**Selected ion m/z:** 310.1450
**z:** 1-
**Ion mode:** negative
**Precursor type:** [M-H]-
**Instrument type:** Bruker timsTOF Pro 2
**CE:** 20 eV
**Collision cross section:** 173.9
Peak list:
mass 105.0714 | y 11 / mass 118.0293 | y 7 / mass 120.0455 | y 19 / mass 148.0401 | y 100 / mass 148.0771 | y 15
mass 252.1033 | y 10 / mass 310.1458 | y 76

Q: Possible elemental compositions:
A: C19H21NO3 (+0.4 ppm), C11H23ClFN5O2 (-0.5 ppm), C9H19F2N7O3 (+1.7 ppm), C12H21N7OS (-1.8 ppm), C14H21F4NO2 (+4.6 ppm); 30 CHNOPSFCl formulas within 10 ppm
Q: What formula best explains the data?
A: C19H21NO3
Q: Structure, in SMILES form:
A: C(O)C1COc2ccccc2C1NC(=O)Cc1ccccc1C
